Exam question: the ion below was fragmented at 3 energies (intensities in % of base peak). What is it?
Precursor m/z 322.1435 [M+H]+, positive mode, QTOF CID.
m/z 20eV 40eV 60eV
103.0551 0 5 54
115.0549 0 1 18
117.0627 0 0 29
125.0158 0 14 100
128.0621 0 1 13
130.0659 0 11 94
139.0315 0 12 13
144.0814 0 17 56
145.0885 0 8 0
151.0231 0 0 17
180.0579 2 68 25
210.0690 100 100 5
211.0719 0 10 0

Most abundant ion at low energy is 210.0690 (C11H13ClNO+); at high energy it is 125.0158 (C7H6Cl+).
FRAGMENTS: 210.0690 C11H13ClNO+; 180.0579 C10H11ClN+; 144.0814 C10H10N+; 139.0315 C8H8Cl+; 130.0659 C9H8N+; 128.0621 C10H8+; 125.0158 C7H6Cl+; 115.0549 C9H7+
FORMULA: C15H20ClN5O
SMILES: CCCn1nnnc1CN1CCOC(c2ccccc2Cl)C1
